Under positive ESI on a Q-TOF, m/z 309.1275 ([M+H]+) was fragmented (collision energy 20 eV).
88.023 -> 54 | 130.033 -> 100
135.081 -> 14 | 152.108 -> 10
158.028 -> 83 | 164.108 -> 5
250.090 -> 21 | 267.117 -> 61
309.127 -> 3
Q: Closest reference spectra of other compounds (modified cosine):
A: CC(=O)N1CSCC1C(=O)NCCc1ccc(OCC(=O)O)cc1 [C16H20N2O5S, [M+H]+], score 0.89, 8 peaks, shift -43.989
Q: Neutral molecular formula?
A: C15H20N2O3S
Q: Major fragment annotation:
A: 267.117 C13H19N2O2S+, 250.090 C13H16NO2S+, 164.108 C10H14NO+, 158.028 C6H8NO2S+, 152.108 C9H14NO+, 135.081 C9H11O+, 130.033 C5H8NOS+, 88.023 C3H6NS+
Q: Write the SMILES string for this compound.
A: COc1ccc(CCNC(=O)C2CSCN2C(C)=O)cc1
